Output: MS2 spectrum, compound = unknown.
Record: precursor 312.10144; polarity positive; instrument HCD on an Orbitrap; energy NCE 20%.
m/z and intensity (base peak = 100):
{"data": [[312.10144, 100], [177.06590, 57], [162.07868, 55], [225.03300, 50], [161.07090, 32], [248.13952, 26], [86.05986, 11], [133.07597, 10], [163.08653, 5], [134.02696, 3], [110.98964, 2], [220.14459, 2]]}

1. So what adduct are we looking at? [M+H]+
2. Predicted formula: C13H17N3O4S
3. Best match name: 4-{[5-(3,4-DIMETHYL-1H-PYRAZOL-5-YL)FURAN-2-YL]SULFONYL}MORPHOLINE
4. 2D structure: Cc1[nH]nc(-c2ccc(S(=O)(=O)N3CCOCC3)o2)c1C
